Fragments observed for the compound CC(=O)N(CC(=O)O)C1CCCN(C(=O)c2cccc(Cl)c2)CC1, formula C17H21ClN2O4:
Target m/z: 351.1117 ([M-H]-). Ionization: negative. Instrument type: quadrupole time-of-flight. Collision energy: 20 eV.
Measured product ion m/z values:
strong [> 30 %]: 309.102 [C15H18ClN2O3-] 351.112 [C17H20ClN2O4-]. medium [5–30 %]: 307.122 [C16H20ClN2O2-] 271.146 [C16H19N2O2-] 265.112 [C14H18ClN2O-]. weak [≤ 5 %]: 195.113 [C10H15N2O2-] 311.095 236.084 [C13H15ClNO-].
Collision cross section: 182.4
